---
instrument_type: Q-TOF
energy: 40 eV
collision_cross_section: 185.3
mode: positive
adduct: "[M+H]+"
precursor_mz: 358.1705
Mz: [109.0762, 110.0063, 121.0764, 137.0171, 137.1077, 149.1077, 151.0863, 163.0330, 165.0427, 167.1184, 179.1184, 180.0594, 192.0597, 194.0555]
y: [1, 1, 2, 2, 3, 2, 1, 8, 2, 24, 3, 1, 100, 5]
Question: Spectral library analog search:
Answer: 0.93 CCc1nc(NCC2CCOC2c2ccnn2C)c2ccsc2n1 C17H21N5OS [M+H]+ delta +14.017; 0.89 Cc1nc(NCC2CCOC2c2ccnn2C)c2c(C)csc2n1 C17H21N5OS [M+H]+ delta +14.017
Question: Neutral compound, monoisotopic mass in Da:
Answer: 357.1623
Question: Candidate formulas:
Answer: C18H23N5OS (+2.5 ppm), C9H22F2N9O2P (+8.4 ppm), C18H20FN5O2 (+8.7 ppm); 51 CHNOPSFCl formulas within 10 ppm
Question: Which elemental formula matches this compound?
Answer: C18H23N5OS
Question: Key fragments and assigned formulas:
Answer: 192.0597 C9H10N3S+; 167.1184 C9H15N2O+; 163.0330 C8H7N2S+
Question: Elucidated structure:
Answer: CCc1nc(NCC2CCOC2c2ccnn2CC)c2ccsc2n1
Question: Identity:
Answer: 2-ethyl-N-{[(2R,3S)-2-(1-ethyl-1H-pyrazol-5-yl)oxolan-3-yl]methyl}thieno[2,3-d]pyrimidin-4-amine
